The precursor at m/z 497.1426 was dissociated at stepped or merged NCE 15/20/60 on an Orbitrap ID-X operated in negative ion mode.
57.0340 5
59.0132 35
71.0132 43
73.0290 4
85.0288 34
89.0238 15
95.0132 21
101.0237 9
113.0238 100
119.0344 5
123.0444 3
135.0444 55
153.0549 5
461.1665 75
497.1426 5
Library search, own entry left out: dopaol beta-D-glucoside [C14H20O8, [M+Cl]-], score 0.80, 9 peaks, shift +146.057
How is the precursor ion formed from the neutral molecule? [M+Cl]-
Which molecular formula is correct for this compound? C20H30O12
What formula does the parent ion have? C20H30ClO12-
Major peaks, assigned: 135.0444 C8H7O2-; 113.0238 C5H5O3-; 85.0288 C4H5O2-; 71.0132 C3H3O2-; 59.0132 C2H3O2-
Diagnostic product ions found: 113.0238 = hexuronic-acid or hexose ring fragment; 59.0132 = acetate or sugar cross-ring ion
Is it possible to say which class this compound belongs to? Organooxygen compounds
Biosynthetic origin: Shikimates and Phenylpropanoids; Phenylethanoids (C6-C2); Phenylethanoids
Tentative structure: CC1OC(OC2C(O)C(CO)OC(OCCc3ccc(O)c(O)c3)C2O)C(O)C(O)C1O
Q: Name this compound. Verbasoside
It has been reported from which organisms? Rehmannia glutinosa, Barleria strigosa, Phyla dulcis, Lippia alba and others
